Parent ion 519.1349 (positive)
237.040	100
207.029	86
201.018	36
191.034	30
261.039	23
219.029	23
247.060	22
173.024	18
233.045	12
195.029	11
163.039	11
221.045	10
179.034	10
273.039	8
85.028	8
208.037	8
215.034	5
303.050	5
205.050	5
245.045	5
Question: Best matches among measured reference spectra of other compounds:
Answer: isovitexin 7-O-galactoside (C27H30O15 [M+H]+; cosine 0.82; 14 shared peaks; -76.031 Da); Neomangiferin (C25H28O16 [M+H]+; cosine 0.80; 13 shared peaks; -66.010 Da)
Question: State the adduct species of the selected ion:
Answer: [M+H]+
Question: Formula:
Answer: C21H26O15
Question: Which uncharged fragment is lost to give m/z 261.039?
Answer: C8H18O9
Question: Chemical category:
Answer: Coumarins and derivatives / Coumarin glycosides
Question: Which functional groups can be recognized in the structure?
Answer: phenol, alcohol, glycoside, benzene ring
Question: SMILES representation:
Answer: O=c1ccc2c(O)c(C3OC(CO)C(O)C(O)C3O)c(O)c(OC3OC(CO)C(O)C(O)C3O)c2o1
Question: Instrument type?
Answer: Orbitrap ID-X
Question: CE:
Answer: 60% (normalized)
